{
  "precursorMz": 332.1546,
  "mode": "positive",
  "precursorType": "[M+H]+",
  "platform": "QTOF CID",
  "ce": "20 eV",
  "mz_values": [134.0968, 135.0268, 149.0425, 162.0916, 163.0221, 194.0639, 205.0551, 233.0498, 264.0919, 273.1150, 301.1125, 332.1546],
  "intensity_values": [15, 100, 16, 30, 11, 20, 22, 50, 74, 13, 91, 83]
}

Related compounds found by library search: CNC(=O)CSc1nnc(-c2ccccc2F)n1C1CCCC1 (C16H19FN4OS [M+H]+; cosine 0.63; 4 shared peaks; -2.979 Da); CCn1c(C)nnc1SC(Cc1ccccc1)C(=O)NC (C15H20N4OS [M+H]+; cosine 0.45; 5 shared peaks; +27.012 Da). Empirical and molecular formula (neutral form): C16H21N5OS. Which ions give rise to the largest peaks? 301.1125 C15H17N4OS+, 264.0919 C11H14N5OS+, 135.0268 C8H7S+. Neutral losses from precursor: CH5N (methylamine) to 301.1125. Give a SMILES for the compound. CNC(=O)C(Cc1ccccc1)Sc1nnnn1C1CCCC1.
